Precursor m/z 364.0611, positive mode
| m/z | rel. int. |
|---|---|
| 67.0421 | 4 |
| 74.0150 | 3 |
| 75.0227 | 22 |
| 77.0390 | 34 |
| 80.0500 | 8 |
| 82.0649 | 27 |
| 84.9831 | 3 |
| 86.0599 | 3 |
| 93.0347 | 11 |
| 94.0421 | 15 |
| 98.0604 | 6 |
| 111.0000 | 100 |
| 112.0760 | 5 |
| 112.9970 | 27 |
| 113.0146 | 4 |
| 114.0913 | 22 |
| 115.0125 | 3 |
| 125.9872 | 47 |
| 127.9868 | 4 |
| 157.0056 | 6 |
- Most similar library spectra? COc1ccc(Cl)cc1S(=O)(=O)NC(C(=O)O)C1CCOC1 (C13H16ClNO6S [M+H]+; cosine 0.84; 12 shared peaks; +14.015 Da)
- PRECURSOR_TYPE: [M+H]+
- Molecule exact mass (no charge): 363.0543
- Candidate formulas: C9H14F4N5O2PS (-1.0 ppm), C14H18ClNO6S (-1.4 ppm), C11H12F2N5O5P (-1.6 ppm), C10H11ClF5N5O2 (+4.6 ppm), C13H11Cl2N9 (+6.5 ppm); 127 CHNOPSFCl formulas within 10 ppm
- What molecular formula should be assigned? C14H18ClNO6S
- Formula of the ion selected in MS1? C14H19ClNO6S+
- Output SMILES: c1cc(Cl)cc(OC)c1S(=O)(=O)N1CCCC1(COC)C(=O)O
- Instrument: Bruker timsTOF Pro 2
- Which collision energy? 60 eV
- CCS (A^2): 169.3
